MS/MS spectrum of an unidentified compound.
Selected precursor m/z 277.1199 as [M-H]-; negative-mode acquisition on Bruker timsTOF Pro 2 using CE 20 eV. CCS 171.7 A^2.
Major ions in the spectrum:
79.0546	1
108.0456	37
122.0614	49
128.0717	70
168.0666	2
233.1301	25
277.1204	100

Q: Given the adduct [M-H]-, what is the neutral mass? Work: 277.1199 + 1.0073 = 278.1272 Da.
Candidates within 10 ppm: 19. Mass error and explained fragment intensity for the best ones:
C14H18N2O4 +1.9 ppm, 100%
C11H19FN2O5 -2.2 ppm, 100%
C9H19ClN6O2 +4.9 ppm, 100%
C8H19N6O3P +5.6 ppm, 100%
C12H15FN6O -7.1 ppm, 86%
Parsimony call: C14H18N2O4 (+1.9 ppm, RDBE 7) beats C11H19FN2O5, which covers the fragments equally but needs more heteroatom kinds.
Explaining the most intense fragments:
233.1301 C13H17N2O2-, loss of carbon dioxide (CO2)
128.0717 C6H10NO2-, loss of C8H7NO2
122.0614 C7H8NO-, loss of C7H9NO3
108.0456 C6H6NO-, loss of C8H11NO3
The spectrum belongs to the C14H18N2O4 compound Cc1ccn(CC(=O)NC(CC2CC2)C(=O)O)c(=O)c1.
The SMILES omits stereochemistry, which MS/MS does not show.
